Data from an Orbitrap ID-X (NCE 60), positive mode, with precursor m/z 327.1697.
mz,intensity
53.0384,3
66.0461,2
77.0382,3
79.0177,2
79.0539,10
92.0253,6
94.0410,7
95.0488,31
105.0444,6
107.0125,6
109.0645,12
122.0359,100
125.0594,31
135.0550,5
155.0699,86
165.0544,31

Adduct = [M+H]+
Formula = C19H22N2O3
Smiles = COc1cc(OC)cc(C(=O)N2CCC(Nc3ccccc3)C2)c1
